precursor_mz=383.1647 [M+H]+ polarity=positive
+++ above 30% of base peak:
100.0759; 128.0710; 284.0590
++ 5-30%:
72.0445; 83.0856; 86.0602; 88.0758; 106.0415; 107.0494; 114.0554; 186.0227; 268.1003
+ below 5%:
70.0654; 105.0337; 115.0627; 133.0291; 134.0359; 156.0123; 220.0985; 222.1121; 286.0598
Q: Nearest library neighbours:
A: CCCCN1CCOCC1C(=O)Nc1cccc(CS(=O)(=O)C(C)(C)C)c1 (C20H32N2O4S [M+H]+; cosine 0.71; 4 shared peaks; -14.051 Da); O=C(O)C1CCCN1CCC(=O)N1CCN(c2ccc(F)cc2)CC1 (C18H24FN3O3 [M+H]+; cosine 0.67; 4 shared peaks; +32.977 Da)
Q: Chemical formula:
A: C18H26N2O5S
Q: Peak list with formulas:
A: 284.0590 C12H14NO5S+; 128.0710 C6H10NO2+; 100.0759 C5H10NO+
Q: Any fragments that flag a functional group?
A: 100.0759 = methylene-morpholinium
Q: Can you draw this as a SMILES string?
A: O=C(COc1ccc(S(=O)(=O)NC2CCCCC2)cc1)N1CCOCC1
Q: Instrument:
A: Bruker timsTOF Pro 2
Q: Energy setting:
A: 40 eV
Q: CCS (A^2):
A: 205.9
